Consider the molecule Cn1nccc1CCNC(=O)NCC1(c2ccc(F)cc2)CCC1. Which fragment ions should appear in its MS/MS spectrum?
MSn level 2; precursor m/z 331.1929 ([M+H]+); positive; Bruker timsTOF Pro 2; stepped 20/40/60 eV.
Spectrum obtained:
97.077 (10)[C5H9N2+] 109.045 (30)[C7H6F+] 109.076 (100)[C6H9N2+] 126.103 (48)[C6H12N3+] 152.082 (11)[C7H10N3O+] 163.092 (8)[C11H12F+] 180.119 (3)[C11H15FN+] 331.194 (59)[C18H24FN4O+]
